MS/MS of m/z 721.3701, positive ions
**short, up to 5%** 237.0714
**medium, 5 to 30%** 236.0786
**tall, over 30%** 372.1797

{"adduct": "[2M+Na]+", "formula": "C20H23N5O", "fragments": "372.1797 C20H23N5NaO+, 236.0786 C12H11N3NaO+", "smiles": "CC(c1cccnc1)N(C)C(=O)NCCc1ccn(-c2ccccc2)n1", "instrument": "Bruker timsTOF Pro 2", "collision_energy": "60 eV", "ccs": "252.6"}
